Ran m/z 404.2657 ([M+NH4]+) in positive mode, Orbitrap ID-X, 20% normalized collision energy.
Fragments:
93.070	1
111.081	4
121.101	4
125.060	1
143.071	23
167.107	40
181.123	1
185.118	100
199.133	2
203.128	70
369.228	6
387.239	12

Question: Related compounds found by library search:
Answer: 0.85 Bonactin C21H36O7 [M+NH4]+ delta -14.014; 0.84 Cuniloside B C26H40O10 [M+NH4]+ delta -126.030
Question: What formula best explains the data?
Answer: C20H34O7
Question: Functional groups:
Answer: carboxylic acid; ester; alcohol
Question: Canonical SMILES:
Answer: CC(O)CC1CCC(C(C)C(=O)OC(C)CC2CCC(C(C)C(=O)O)O2)O1
